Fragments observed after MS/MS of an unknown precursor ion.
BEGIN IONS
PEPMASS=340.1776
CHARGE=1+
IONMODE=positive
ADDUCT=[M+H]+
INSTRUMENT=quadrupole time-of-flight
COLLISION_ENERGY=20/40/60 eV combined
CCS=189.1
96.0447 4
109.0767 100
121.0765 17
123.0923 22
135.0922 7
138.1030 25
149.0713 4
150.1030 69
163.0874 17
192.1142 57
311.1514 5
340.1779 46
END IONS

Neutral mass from [M+H]+: 340.1776 - 1.0073 = 339.1703 Da.
33 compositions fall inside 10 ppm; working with C18H21N5O2 (+2.4 ppm; RDBE 11).
Fragment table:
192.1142 C10H14N3O+, loss of C8H8N2O
163.0874 C9H11N2O+, loss of C9H11N3O
150.1030 C8H12N3+, loss of C10H10N2O2
138.1030 C7H12N3+, loss of C11H10N2O2
123.0923 C7H11N2+, loss of C11H11N3O2
121.0765 C7H9N2+, loss of C11H13N3O2
109.0767 C6H9N2+, loss of C12H13N3O2
Spectrum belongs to rac-5-[(3R,4S)-4-(1,5-dimethyl-1H-pyrazol-4-yl)pyrrolidin-3-yl]-3-(2-methoxyphenyl)-1,2,4-oxadiazole (C18H21N5O2); structure given as o1nc(-c2ccccc2OC)nc1C1CNCC1c1cnn(C)c1C.
